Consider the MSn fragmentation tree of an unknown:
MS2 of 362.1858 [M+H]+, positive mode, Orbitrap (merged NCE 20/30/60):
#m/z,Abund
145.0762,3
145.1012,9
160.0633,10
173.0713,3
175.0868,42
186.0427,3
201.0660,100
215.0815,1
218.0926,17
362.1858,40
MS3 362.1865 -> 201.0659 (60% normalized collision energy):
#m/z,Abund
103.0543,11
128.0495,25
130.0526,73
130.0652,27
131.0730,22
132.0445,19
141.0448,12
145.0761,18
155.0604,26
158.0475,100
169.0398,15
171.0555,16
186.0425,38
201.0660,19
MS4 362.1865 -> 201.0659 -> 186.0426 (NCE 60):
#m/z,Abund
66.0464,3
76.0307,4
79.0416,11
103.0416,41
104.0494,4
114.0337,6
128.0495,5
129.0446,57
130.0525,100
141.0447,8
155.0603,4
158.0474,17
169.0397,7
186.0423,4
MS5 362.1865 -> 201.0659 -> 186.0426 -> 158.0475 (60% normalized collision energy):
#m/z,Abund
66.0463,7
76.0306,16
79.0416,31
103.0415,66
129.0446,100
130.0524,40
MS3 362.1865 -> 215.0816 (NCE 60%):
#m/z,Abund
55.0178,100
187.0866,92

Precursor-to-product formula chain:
C22H24N3O2+ -(C11H15N)-> C11H9N2O2+ -(CH3)-> C10H6N2O2+ -(CO)-> C9H6N2O+
Formula: C22H23N3O2
Smiles: Cn1c(=O)ccc2ccc(NC(=O)NC3(C)CCCc4ccccc43)cc21
